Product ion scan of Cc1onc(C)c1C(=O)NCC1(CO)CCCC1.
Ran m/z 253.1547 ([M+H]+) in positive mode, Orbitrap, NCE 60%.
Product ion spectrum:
<pre>
pic 43.0177 / 61 C2H3O+
pic 55.0176 / 3 C3H3O+
pic 55.0540 / 9 C4H7+
pic 67.0539 / 26 C5H7+
pic 82.0284 / 100 C4H4NO+
pic 93.0695 / 5 C7H9+
pic 95.0852 / 19 C7H11+
pic 124.0390 / 15 C6H6NO2+
</pre>
